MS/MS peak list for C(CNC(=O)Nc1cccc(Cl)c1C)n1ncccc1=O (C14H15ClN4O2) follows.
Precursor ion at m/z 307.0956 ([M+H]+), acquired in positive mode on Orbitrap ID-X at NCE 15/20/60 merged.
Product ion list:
[97.0391] 10
[123.0548] 100
[140.0816] 8
[142.0415] 5
[166.0609] 97
[307.0955] 4
